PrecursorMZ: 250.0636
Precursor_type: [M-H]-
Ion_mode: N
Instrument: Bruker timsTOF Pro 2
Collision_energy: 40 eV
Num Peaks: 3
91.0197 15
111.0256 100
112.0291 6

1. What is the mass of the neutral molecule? 251.0706
2. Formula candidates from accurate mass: C12H14NO3P (-1.0 ppm), C11H10FN3O3 (+1.0 ppm), C6H13F4N3OS (-2.7 ppm); 21 CHNOPSFCl formulas within 10 ppm
3. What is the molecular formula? C11H10FN3O3
4. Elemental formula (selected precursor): C11H9FN3O3-
5. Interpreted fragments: 111.0256 C6H4FO-
6. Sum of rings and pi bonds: 8
7. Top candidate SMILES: Cc1nonc1NC(=O)COc1ccc(F)cc1
